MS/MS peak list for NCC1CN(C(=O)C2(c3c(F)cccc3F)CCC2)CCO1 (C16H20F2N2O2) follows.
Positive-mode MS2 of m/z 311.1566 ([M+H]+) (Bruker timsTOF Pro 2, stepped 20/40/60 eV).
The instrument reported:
    (311.157,38)
    (294.130,4)
    (167.067,55)
    (147.061,2)
    (139.035,6)
    (127.036,100)
    (119.030,2)
    (100.076,4)
